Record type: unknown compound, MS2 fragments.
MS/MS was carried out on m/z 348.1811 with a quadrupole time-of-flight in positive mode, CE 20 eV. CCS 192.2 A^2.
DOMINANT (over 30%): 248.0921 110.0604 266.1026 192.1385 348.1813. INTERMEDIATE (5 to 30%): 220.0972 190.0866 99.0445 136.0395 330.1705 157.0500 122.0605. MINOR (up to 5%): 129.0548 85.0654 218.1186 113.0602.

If [M+H]+ is correct, the neutral compound is 348.1811 - 1.0073 = 347.1738 Da.
Candidates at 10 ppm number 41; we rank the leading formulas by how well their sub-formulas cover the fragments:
C19H25NO5 +1.6 ppm, 100%
C17H27F2NO2S +2.2 ppm, 94%
C12H25N7O3S -0.4 ppm, 90%
C19H25NO5 is favoured by the fragmentation data (+1.6 ppm; RDBE 8).
Diagnostic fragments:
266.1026 C13H16NO5+, loss of C6H10
248.0921 C13H14NO4+, loss of C6H12O
220.0972 C12H14NO3+, loss of C7H12O2
192.1385 C12H18NO+, loss of C7H8O4
190.0866 C11H12NO2+, loss of C8H14O3
110.0604 C6H8NO+, loss of C13H18O4
99.0445 C5H7O2+, loss of C14H19NO3
Compound: O=C(O)C1(C(=O)Nc2cccc(OC3CCCCC3)c2)CCOCC1; Formula: C19H25NO5
